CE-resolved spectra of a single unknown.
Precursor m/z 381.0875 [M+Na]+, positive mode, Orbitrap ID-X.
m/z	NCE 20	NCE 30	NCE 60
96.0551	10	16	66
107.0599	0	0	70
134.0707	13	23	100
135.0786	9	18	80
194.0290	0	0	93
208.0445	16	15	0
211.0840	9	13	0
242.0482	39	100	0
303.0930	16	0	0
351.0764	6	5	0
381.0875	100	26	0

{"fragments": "211.0840 C11H12N2NaO+", "formula": "C18H18N2O4S", "smiles": "c1(CO)cnc(SCc2ccc(C(=O)OC)o2)n1Cc1ccccc1"}
